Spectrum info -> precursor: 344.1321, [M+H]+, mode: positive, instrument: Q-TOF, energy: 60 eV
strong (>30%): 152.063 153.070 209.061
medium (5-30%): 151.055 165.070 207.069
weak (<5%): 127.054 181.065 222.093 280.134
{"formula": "C19H21NO3S", "name": "N-(1-methanesulfinylpropan-2-yl)-N,3-dimethylnaphtho[1,2-b]furan-2-carboxamide", "smiles": "Cc1c(C(=O)N(C)C(C)CS(C)=O)oc2c1ccc1ccccc12"}
